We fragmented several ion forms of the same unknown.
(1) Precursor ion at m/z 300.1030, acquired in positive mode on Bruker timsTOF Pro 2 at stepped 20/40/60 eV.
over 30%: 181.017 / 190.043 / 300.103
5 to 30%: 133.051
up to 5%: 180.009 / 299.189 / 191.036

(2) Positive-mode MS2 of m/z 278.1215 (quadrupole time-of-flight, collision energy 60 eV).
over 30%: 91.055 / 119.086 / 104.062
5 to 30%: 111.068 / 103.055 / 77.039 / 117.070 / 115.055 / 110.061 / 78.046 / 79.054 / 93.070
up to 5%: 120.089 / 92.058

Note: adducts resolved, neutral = 277.1138 from 300.1030 as [M+Na]+; 277.1142 from 278.1215 as [M+H]+.
{"formula": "C15H19NO2S", "fragments": "from the [M+H]+ precursor, 119.086 C9H11+; 111.068 C6H9NO+; 104.062 C8H8+; 103.055 C8H7+; 91.055 C7H7+", "name": "2-{[(2,5-dimethylphenyl)methanesulfinyl]methyl}-4,5-dimethyl-1,3-oxazole", "smiles": "Cc1ccc(C)c(CS(=O)Cc2nc(C)c(C)o2)c1"}
